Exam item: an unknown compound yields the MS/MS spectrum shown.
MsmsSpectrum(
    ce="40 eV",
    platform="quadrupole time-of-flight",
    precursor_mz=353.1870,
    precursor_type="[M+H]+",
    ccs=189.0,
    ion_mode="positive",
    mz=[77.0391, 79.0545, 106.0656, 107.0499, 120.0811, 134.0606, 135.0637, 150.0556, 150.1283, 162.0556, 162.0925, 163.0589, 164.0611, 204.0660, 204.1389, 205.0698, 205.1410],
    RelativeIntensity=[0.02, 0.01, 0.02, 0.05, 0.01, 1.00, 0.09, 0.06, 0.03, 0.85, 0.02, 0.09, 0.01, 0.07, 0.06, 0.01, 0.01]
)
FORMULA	C21H24N2O3
SMILES	CC(C)c1ccc(N(C)C(=O)CCN2C(=O)COc3ccccc32)cc1
NAME	N-methyl-3-(3-oxo-3,4-dihydro-2H-1,4-benzoxazin-4-yl)-N-[4-(propan-2-yl)phenyl]propanamide
